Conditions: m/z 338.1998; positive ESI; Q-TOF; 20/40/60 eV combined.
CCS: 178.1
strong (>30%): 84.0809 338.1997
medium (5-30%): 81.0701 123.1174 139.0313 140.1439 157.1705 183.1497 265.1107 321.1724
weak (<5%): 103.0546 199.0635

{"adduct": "[M+H]+", "fragments": "183.1497 C10H19N2O+; 123.1174 C9H15+; 84.0809 C5H10N+", "formula": "C18H28ClN3O", "smiles": "CC1(C)CC(NC(=O)NCCc2ccccc2Cl)CC(C)(C)N1"}
